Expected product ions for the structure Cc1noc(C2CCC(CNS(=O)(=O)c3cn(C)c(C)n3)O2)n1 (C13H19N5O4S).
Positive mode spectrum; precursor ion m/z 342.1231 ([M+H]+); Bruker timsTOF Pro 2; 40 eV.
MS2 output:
159.0227:999 95.0607:126[C5H7N2+] 97.0762:103[C5H9N2+] 177.0336:103 111.0556:67[C5H7N2O+] 176.0493:62 101.0174:55[C3H5N2S+]
Ion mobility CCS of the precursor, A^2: 169.7
